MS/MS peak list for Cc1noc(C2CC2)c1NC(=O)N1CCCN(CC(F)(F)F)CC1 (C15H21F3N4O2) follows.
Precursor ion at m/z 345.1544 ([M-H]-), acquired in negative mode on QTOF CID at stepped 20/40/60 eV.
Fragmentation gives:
over 30%	124.0388 284.1222 345.1535
5 to 30%	97.0403 107.0246 135.0566 147.0795 164.0596 194.0752 214.0784 281.1574
up to 5%	215.0772
Collision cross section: 198.5
